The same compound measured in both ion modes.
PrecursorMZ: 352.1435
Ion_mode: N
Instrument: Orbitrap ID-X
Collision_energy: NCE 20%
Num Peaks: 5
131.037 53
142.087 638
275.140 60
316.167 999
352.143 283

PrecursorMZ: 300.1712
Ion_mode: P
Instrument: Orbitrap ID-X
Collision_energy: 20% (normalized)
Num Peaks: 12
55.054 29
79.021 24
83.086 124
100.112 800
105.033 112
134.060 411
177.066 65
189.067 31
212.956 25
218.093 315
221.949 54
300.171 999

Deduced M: 317.1741 from 352.1435 as [M+Cl]-, 317.1745 from 300.1712 as [M+H-H2O]+.
Question: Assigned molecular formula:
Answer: C17H23N3O3
Question: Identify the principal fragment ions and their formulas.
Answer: from the [M+H-H2O]+ precursor, 218.093 C11H12N3O2+; 189.067 C10H9N2O2+; 100.112 C6H14N+; 83.086 C6H11+
Question: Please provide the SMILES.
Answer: Cc1noc(-c2ccccc2)c1NC(=O)NC(C)(C)C(C)(C)O
